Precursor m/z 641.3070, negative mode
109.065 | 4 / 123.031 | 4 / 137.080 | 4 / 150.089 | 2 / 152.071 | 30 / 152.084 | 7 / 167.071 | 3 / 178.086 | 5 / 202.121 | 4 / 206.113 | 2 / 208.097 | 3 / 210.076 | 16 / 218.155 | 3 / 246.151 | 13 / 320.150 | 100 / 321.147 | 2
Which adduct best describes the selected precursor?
[2M-H]-
What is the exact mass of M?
321.1576
Write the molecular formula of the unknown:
C17H23NO5
Precursor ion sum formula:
C34H45N2O10-
Substructure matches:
carboxylic acid, amide, furan
Structure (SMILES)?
OC(=O)C1CC2(CC(NC(=O)c3ccoc3CCC)CCO2)C1
Instrument:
Bruker timsTOF Pro 2
Which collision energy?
60 eV
CCS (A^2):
248.0
